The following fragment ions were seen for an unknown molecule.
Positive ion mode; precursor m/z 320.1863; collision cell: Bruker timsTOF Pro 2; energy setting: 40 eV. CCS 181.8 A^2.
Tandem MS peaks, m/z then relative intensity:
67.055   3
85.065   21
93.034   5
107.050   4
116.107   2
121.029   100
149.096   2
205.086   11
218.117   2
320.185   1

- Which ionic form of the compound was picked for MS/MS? [M+H]+
- Precursor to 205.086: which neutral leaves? C6H13NO
- Which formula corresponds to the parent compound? C18H25NO4
- How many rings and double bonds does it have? 7
- Annotated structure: CC1(C)CN(C(=O)c2ccc(OCC3CCCO3)cc2)CCO1
